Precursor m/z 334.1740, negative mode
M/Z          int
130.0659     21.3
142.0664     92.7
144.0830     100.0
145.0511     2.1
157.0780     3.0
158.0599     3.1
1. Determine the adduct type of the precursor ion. [M-H]-
2. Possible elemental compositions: C18H23F2N3O (+1.1 ppm), C8H21F4N9O (+2.3 ppm), C15H30ClN3OS (+4.4 ppm), C17H25N3O4 (-9.6 ppm); 28 CHNOPSFCl formulas within 10 ppm
3. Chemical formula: C18H23F2N3O
4. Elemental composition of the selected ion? C18H22F2N3O-
5. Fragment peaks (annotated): 158.0599 C10H8NO-; 157.0780 C7H10FN2O-; 142.0664 C10H8N-; 130.0659 C9H8N-
6. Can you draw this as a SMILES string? Cc1ccc2c(CC(=O)NC3CCN(CC(F)F)CC3)c[nH]c2c1
7. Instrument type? Bruker timsTOF Pro 2
8. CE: 60 eV
9. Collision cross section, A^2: 175.1
